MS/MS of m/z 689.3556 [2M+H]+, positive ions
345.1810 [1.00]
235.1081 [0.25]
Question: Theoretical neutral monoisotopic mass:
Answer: 344.1736
Question: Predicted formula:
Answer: C19H24N2O4
Question: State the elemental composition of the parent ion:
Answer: C38H49N4O8+
Question: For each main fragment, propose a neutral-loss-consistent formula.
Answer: 345.1810 C19H25N2O4+, 235.1081 C12H15N2O3+
Question: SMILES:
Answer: O=C(O)c1cccc(C(=O)NC2CCN(C(=O)C3CCCCC3)C2)c1
Question: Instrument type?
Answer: Bruker timsTOF Pro 2
Question: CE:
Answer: 40 eV
Question: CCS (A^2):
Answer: 261.0
